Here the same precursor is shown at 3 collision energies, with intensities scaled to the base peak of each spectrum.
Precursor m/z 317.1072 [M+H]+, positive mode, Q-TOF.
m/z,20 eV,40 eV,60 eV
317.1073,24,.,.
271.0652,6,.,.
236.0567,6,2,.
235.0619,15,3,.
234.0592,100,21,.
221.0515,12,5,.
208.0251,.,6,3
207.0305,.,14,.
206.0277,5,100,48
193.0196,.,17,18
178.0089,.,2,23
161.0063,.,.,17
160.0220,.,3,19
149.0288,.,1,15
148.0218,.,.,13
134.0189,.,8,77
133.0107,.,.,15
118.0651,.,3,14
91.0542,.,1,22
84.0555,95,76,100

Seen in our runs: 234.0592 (C12H12NO2S+) tops the low-energy scan, 84.0555 (C3H6N3+) tops the high-energy scan.
fragments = 234.0592 C12H12NO2S+, 206.0277 C10H8NO2S+, 161.0063 C9H5OS+, 160.0220 C9H6NS+, 149.0288 C8H7NS+, 148.0218 C8H6NS+, 134.0189 C8H6S+, 133.0107 C8H5S+
formula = C15H16N4O2S
name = ethyl 5-{[(1-methyl-1H-1,2,4-triazol-5-yl)methyl]amino}-1-benzothiophene-2-carboxylate
smiles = CCOC(=O)c1cc2cc(NCc3ncnn3C)ccc2s1
